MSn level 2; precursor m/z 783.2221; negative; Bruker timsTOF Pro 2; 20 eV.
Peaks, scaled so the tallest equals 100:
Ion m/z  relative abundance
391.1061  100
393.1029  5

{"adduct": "[2M-H]-", "formula": "C19H21ClN2O5"}
